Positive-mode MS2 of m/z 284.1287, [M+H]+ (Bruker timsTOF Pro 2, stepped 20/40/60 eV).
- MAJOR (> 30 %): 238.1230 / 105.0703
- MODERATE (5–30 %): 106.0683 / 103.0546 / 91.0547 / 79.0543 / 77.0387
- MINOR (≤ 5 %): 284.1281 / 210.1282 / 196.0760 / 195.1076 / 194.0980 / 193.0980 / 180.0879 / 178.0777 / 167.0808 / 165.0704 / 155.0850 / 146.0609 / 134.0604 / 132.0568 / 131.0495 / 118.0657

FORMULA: C17H17NO3
GROUPS: carboxylic acid; amide; benzene ring
SMILES: O=C(Cc1ccc(C)cc1)Nc1cccc(CC(=O)O)c1
NAME: 2-{3-[2-(4-methylphenyl)acetamido]phenyl}acetic acid
